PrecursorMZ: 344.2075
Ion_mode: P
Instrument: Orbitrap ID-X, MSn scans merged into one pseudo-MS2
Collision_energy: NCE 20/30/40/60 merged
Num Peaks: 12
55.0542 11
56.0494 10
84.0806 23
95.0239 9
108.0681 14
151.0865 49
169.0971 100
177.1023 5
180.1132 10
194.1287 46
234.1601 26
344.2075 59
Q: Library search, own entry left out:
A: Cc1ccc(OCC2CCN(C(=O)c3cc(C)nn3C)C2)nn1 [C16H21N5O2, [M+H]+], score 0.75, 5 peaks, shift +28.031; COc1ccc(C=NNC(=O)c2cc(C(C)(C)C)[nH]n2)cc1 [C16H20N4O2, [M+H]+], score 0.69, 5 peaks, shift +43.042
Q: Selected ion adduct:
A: [M+H]+
Q: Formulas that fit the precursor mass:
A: C18H25N5O2 (-1.8 ppm), C17H29NO6 (+2.1 ppm), C11H30FN7S2 (+4.1 ppm); 15 CHNOPSFCl formulas within 5 ppm
Q: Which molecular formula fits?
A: C18H25N5O2
Q: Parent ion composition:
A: C18H26N5O2+
Q: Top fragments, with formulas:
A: 234.1601 C13H20N3O+; 194.1287 C10H16N3O+; 151.0865 C8H11N2O+; 108.0681 C6H8N2+; 84.0806 C5H10N+
Q: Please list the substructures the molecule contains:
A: amide, pyrrolidine, pyrazole
Q: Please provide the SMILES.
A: c1(C(=O)N2CCC(COc3ccc(C)nn3)C2)cc(C(C)(C)C)[nH]n1
